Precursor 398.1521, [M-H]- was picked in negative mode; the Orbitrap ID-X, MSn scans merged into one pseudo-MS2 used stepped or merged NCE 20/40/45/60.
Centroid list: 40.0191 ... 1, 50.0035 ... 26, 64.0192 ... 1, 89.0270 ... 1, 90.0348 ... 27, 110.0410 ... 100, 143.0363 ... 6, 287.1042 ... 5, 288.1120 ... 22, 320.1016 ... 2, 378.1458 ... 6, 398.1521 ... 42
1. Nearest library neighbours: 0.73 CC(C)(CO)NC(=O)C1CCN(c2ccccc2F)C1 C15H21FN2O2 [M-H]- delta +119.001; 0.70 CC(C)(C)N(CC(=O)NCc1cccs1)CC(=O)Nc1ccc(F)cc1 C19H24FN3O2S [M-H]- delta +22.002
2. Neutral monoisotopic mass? 399.1608
3. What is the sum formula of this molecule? C22H18FN7
4. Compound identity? vactosertib
5. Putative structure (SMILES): Cc1cccc(-c2[nH]c(CNc3ccccc3F)nc2-c2ccc3ncnn3c2)n1
